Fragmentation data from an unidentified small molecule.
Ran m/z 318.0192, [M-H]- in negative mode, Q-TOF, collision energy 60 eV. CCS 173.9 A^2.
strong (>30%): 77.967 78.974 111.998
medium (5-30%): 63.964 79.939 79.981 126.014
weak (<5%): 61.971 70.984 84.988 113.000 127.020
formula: C11H11F2N3O2S2
rdbe: 7
groups: aniline nitrogen; sulfonamide; benzene ring; thiazole; aryl fluoride
smiles: c1nc(N(C)Cc2ccc(F)c(F)c2)sc1S(N)(=O)=O
name: 2-{[(3,4-difluorophenyl)methyl](methyl)amino}-1,3-thiazole-5-sulfonamide
